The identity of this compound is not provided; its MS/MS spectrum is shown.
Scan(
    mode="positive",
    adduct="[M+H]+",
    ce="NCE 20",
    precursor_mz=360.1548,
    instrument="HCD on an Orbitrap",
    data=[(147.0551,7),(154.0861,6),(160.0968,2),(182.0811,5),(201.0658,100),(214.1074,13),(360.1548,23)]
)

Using [M+H]+, the arithmetic 360.1548 - 1.0073 gives 359.1475 Da for M.
We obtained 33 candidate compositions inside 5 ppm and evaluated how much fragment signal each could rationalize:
C12H22N7O4P +1.2 ppm, 25%
C18H21N3O5 -1.7 ppm, 100%
C10H23ClFN7O4 -2.5 ppm, 76%
C11H18FN9O4 +2.6 ppm, 25%
Since C18H21N3O5 explains more fragment intensity than any rival, it was chosen (-1.7 ppm, RDBE 10).
Annotated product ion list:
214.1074 C10H16NO4+, loss of C8H6N2O
201.0658 C11H9N2O2+, loss of C7H13NO3
182.0811 C9H12NO3+, loss of C9H10N2O2
154.0861 C8H12NO2+, loss of C10H10N2O3
147.0551 C8H7N2O+, loss of C10H15NO4
Substructure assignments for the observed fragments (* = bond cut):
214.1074 *CCC(=O)N1CC(OC)CC1C(=O)OC
201.0658 *C(=O)CCn1cnc2ccccc2c1=O
154.0861 *CCC(=O)N1CC(OC)CC1*
147.0551 *n1cnc2ccccc2c1=O
Compound: COC(=O)C1CC(OC)CN1C(=O)CCn1cnc2ccccc2c1=O; Formula: C18H21N3O5
